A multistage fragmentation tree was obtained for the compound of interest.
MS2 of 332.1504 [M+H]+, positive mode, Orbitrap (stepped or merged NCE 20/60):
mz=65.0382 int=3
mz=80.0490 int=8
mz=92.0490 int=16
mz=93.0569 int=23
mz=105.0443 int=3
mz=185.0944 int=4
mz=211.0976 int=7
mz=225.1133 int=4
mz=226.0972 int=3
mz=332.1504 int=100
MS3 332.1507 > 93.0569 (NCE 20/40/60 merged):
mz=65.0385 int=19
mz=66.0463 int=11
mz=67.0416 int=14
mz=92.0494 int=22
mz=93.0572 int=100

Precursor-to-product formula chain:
C19H18N5O+ -(C13H11N4O)-> C6H7N+
formula: C19H17N5O
smiles: c12nc(-c3cccnc3)nc(C)c1CCC(=O)N2Cc1ccncc1
name: 4-METHYL-2-(PYRIDIN-3-YL)-8-[(PYRIDIN-4-YL)METHYL]-5H,6H,7H,8H-PYRIDO[2,3-D]PYRIMIDIN-7-ONE
